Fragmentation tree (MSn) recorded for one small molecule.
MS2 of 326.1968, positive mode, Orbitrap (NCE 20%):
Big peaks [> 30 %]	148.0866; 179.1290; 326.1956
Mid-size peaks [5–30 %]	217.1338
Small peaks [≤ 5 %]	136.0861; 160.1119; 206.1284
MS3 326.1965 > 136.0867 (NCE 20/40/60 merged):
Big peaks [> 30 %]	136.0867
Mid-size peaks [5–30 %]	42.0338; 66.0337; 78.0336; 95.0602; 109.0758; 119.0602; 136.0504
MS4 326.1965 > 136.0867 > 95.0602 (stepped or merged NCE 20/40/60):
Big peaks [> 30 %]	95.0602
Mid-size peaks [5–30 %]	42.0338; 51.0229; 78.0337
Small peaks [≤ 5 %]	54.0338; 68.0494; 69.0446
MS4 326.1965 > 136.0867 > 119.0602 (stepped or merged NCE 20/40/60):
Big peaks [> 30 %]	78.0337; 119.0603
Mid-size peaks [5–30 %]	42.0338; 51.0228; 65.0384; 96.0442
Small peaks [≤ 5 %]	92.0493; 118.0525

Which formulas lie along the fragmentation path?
C18H24N5O+ -(C11H14N2O)-> C7H10N3+ -(C2H3N)-> C5H7N2+
C18H24N5O+ -(C11H14N2O)-> C7H10N3+ -(H3N)-> C7H7N2+
1. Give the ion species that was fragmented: [M+H]+
2. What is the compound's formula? C18H23N5O
3. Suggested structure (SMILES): Cc1cc(C)cc(NC(=O)N(C)C2CN(c3ccc(C)nn3)C2)c1
